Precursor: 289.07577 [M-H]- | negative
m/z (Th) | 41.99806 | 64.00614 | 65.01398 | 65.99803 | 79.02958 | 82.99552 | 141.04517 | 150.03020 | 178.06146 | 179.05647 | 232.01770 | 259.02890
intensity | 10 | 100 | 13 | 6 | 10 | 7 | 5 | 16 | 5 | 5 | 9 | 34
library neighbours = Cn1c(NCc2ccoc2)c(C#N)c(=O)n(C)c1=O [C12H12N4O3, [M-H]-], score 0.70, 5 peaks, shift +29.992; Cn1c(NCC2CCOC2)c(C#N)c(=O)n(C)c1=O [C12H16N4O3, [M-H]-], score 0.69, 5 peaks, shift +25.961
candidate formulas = C8H14F4N4OS (+2.1 ppm), C13H14N4O2S (-2.4 ppm), C8H17F2N2O5P (-4.4 ppm); 22 CHNOPSFCl formulas within 5 ppm
formula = C13H14N4O2S
fragments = 259.02890 C11H7N4O2S-, 179.05647 C7H7N4O2-, 178.06146 C8H8N3O2-, 150.03020 C6H4N3O2-, 82.99552 C4H3S-, 41.99806 CNO-
smiles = CC(Nc1c(C#N)c(=O)n(C)c(=O)n1C)c1ccsc1
instrument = Orbitrap ID-X
collision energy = 60% (normalized)
